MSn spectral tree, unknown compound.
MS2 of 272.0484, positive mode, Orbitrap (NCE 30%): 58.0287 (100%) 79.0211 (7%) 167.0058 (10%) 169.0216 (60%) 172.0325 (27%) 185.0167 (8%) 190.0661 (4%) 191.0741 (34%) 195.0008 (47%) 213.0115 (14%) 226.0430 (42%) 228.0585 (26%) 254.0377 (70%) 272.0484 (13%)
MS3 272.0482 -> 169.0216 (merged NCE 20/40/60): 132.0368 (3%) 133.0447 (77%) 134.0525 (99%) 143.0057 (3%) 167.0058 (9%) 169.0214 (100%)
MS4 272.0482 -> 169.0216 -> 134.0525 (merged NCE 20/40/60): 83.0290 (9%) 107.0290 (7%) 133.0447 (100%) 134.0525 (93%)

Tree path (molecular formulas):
C12H12ClFNO3+ -(C3H5NO3)-> C9H7ClF+ -(Cl)-> C9H7F+
1. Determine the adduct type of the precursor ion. [M+H]+
2. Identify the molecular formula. C12H11ClFNO3
3. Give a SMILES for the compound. c1cc(Cl)c(F)cc1C1C(C(=O)O)CC(=O)N1C
